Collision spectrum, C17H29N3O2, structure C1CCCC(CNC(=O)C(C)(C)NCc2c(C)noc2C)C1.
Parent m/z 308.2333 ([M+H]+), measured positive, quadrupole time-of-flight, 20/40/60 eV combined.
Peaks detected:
Low abundance (<5%): 182.154 [C11H20NO+]; 167.119 [C9H15N2O+]; 114.128 [C7H16N+]. Less abundant (5-30%): 308.235 [C17H30N3O2+]; 211.181 [C12H23N2O+]; 154.160 [C10H20N+]; 68.051 [C4H6N+]. Abundant (>30%): 199.181 [C11H23N2O+]; 110.061 [C6H8NO+].
